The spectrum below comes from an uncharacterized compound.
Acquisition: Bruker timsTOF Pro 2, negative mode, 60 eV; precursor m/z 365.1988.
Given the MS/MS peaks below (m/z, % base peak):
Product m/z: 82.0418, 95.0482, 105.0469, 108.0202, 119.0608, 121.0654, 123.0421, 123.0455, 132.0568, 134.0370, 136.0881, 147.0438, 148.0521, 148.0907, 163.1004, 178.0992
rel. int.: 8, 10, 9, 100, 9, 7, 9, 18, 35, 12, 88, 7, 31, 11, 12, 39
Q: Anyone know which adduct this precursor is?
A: [M-H]-
Q: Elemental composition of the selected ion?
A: C21H25N4O2-
Q: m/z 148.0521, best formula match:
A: C7H6N3O-
Q: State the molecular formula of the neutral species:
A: C21H26N4O2
Q: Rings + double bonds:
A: 11
Q: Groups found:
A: amide, benzene ring, piperidine, pyrazole
Q: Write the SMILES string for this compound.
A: C1CCc2cc(C(=O)N3CCCC(c4n[nH]cc4NC(C)=O)C3)ccc2C1
Q: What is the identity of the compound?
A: N-{3-[1-(5,6,7,8-tetrahydronaphthalene-2-carbonyl)piperidin-3-yl]-1H-pyrazol-4-yl}acetamide
